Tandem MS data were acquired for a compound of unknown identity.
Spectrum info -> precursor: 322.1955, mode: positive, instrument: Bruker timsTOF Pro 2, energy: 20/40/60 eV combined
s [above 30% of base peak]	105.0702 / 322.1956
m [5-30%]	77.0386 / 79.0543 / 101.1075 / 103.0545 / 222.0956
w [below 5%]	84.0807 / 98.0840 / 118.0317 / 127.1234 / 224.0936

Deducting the [M+H]+ adduct from the precursor gives 322.1955 - 1.0073 = 321.1882 Da.
19 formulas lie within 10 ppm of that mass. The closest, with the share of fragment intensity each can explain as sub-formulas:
C12H22F3N7 -2.0 ppm, 83%
C17H27N3OS +2.3 ppm, 98%
C17H24FN3O2 +9.2 ppm, 87%
C14H23N7O2 -9.6 ppm, 87%
Assigning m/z 222.0956 as C12H16NOS+ works for C17H27N3OS; the same peak has no subformula in C14H23N7O2.
Fragment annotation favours C17H27N3OS, with a +2.3 ppm error and RDBE of 6.
Peak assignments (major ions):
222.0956 C12H16NOS+, loss of C5H12N2
127.1234 C7H15N2+, loss of C10H13NOS
105.0702 C8H9+, loss of C9H19N3OS
103.0545 C8H7+, loss of C9H21N3OS
101.1075 C5H13N2+, loss of C12H15NOS
79.0543 C6H7+, loss of C11H21N3OS
77.0386 C6H5+, loss of C11H23N3OS; phenyl
Compound: N(CCN1CCN(C)CC1)C(=O)CSCc1ccc(C)cc1; Formula: C17H27N3OS
